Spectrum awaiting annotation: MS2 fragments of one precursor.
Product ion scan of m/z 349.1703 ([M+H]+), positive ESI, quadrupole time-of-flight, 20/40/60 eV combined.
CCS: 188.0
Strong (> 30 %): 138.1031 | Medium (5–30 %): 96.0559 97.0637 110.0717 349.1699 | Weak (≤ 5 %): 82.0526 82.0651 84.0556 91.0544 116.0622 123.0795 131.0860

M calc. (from [M+H]+): 349.1703 - 1.0073 = 348.1630 Da
Elemental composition C17H24N4O2S (+2.9 ppm, RDBE 8), picked from 55 formulas within 10 ppm.
My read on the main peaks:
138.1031 C7H12N3+, loss of C10H13NO2S
96.0559 C4H6N3+, loss of C13H19NO2S
Q: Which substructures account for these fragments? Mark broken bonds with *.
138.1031 *C(c1nnc(C)[nH]1)C(C)C
96.0559 *C(*)c1nnc(C)[nH]1
Pretty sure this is n1nc(C)[nH]c1C(NS(=O)(=O)c1ccc2c(c1)CCCC2)C(C)C - formula checks out as C17H24N4O2S.
